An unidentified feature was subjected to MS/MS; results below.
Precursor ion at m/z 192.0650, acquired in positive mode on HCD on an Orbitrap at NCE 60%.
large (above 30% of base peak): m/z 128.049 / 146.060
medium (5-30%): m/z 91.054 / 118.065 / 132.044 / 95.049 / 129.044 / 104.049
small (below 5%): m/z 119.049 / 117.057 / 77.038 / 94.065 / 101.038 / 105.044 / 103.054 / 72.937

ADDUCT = [M+H]+
FORMULA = C10H9NO3
SMILES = O=C1CC(C(=O)O)c2ccccc2N1
